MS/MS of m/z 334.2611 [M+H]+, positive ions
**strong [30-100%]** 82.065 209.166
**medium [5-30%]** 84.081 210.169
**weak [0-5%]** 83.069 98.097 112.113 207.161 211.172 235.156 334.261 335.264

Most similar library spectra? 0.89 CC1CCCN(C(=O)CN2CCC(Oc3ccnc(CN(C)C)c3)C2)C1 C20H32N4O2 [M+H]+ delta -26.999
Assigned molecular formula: C18H31N5O
Note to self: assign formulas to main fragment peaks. 209.166 C12H21N2O+; 98.097 C6H12N+; 84.081 C5H10N+; 82.065 C5H8N+
Key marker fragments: 84.081 = tetrahydropyridinium (piperidine type)
Identify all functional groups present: amide, tertiary amine, piperidine, pyrrolidine
What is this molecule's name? 1-(2-methylpiperidin-1-yl)-2-{2-[4-(2-methylpropyl)-4H-1,2,4-triazol-3-yl]pyrrolidin-1-yl}ethan-1-one
In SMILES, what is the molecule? CC(C)Cn1cnnc1C1CCCN1CC(=O)N1CCCCC1C
Instrument: Bruker timsTOF Pro 2
Which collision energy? 20/40/60 eV combined
CCS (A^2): 185.1
